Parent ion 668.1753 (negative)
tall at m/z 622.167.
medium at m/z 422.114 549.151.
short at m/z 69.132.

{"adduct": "[M+HCOO]-", "formula": "C29H27F2N7O5S", "fragments": "622.167 C29H26F2N7O5S-", "smiles": "CONC(=O)Nc1ccc(-c2sc3c(c2CN(C)C)c(=O)n(-c2ccc(OC)nn2)c(=O)n3Cc2c(F)cccc2F)cc1", "name": "Relugolix", "instrument": "Orbitrap ID-X", "collision_energy": "15% (normalized)"}
